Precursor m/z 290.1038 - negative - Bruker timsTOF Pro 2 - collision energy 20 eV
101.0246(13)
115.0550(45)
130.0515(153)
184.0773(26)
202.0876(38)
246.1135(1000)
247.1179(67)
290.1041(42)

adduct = [M-H]-
formula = C15H17NO5
fragments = 246.1135 C14H16NO3-, 202.0876 C12H12NO2-, 130.0515 C5H8NO3-, 115.0550 C9H7-
neutral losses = CO2 (carbon dioxide) to 246.1135
name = 3-(1,4-dioxane-2-amido)-2,3-dihydro-1H-indene-1-carboxylic acid
smiles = N(C(=O)C1COCCO1)C1CC(C(=O)O)c2ccccc21
